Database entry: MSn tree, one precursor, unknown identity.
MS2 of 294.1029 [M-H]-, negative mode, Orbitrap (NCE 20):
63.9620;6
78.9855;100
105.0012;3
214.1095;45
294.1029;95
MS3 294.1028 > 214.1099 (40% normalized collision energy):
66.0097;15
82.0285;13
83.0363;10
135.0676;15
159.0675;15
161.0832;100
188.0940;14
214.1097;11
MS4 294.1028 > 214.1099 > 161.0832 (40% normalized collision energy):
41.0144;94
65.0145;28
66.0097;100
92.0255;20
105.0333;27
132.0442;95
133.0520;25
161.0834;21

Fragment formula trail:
C12H16N5O2S- -(CH4O2S)-> C11H12N5- -(C3H3N)-> C8H9N4-
What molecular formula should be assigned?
C12H17N5O2S
Top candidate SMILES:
CCCc1cc(N2CC(S(C)(=O)=O)C2)n2ncnc2n1
Substance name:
3-methanesulfonyl-1-{5-propyl-[1,2,4]triazolo[1,5-a]pyrimidin-7-yl}azetidine
